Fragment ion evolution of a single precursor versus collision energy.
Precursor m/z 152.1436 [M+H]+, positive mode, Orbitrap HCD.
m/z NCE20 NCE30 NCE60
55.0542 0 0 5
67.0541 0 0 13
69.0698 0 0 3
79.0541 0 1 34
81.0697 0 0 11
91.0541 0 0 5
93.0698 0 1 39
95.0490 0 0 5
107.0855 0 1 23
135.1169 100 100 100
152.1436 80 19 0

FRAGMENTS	135.1169 C10H15+, 107.0855 C8H11+, 93.0698 C7H9+, 81.0697 C6H9+, 79.0541 C6H7+
FORMULA	C10H17N
CLASS	Organonitrogen compounds / Amines
SMILES	NC12CC3CC(CC(C3)C1)C2
NAME	amantadine
